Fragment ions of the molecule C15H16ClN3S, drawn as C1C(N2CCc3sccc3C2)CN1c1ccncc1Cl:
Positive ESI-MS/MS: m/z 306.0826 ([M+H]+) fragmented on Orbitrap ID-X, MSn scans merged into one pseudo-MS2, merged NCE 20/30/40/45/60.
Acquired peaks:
42.034 40
51.023 4
78.034 24
79.041 4
105.045 4
111.995 3
113.002 15
114.010 12
123.026 8
125.042 3
141.021 79
152.053 100
169.053 11
178.068 13
264.048 3
306.083 76
